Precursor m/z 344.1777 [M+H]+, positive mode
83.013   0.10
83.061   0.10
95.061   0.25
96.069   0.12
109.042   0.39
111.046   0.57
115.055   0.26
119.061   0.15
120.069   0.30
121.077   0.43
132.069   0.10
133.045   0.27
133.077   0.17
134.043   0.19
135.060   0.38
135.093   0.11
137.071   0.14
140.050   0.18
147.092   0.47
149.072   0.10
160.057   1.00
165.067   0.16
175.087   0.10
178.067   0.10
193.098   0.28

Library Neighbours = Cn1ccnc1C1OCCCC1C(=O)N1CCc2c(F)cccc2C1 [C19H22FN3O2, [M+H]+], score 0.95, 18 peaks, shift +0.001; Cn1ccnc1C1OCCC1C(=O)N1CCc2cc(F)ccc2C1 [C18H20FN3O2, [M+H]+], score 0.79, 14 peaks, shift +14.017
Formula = C19H22FN3O2
Smiles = Cn1ccnc1C1OCCCC1C(=O)N1CCc2cc(F)ccc2C1
Instrument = Bruker timsTOF Pro 2
Collision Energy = 60 eV
Ccs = 177.8
